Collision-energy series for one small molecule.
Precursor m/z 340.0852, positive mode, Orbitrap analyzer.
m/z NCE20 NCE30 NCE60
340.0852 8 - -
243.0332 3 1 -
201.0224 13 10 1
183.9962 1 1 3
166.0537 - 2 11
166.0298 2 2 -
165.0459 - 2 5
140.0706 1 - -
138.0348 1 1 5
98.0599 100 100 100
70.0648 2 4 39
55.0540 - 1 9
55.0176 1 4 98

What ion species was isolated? [M+H]+
Top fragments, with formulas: 201.0224 C8H7ClFN2O+, 98.0599 C5H8NO+, 70.0648 C4H8N+, 55.0176 C3H3O+
State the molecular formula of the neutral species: C15H15ClFN3O3
Structure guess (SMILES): O=C1CCCC(Cc2nc(COc3ccc(Cl)c(F)c3)no2)N1
Which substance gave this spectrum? 6-({3-[(4-chloro-3-fluorophenoxy)methyl]-1,2,4-oxadiazol-5-yl}methyl)piperidin-2-one
